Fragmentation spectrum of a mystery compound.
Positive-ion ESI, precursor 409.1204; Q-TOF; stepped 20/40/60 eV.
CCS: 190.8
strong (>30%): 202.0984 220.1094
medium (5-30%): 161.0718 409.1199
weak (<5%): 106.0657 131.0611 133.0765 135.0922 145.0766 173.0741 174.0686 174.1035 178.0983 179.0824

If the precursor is [M+H]+, then M = 409.1204 - 1.0073 = 408.1131 Da.
Of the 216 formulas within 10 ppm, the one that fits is C19H22Cl2N4O2 (+2.8 ppm, RDBE 10).
Consistent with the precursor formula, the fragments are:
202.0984 C11H12N3O+, loss of C8H11Cl2NO
161.0718 C9H9N2O+, loss of C10H14Cl2N2O
Here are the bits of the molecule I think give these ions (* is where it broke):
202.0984 *CCNC(=O)c1cnn2c1CC(C*)CC2
161.0718 *CC1CCn2ncc(C(*)=O)c2C1
Answer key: N-[2-(2,4-dichlorophenyl)ethyl]-5-(acetamidomethyl)-4H,5H,6H,7H-pyrazolo[1,5-a]pyridine-3-carboxamide (C19H22Cl2N4O2); SMILES CC(=O)NCC1CCn2ncc(C(=O)NCCc3ccc(Cl)cc3Cl)c2C1
